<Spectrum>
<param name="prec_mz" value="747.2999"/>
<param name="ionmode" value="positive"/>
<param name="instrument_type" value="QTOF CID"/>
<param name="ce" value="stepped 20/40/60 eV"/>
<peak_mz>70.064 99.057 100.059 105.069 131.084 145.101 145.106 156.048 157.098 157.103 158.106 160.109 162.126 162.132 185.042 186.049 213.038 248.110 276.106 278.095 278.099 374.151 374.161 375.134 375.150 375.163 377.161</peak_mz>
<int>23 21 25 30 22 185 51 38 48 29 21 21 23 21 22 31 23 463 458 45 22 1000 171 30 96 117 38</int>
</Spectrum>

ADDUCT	[2M+H]+
FORMULA	C19H23N3O3S
SMILES	Cc1cc(NC(=O)CSCC(=O)N2CCCC2c2ccccc2C)no1
NAME	N-(5-methyl-1,2-oxazol-3-yl)-2-({2-[2-(2-methylphenyl)pyrrolidin-1-yl]-2-oxoethyl}sulfanyl)acetamide
